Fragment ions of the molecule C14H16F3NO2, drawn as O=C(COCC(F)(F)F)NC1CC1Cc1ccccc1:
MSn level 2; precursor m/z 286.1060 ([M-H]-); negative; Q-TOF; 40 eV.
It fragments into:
68.9962 8 "CF3-" | 79.0005 100 "C2HF2O-" | 107.0376 7 "C6H5NO-" | 116.0146 33 | 136.0189 8 | 144.0806 12 "C10H10N-" | 171.0793 7 | 198.0936 11
Ion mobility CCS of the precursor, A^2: 164.7
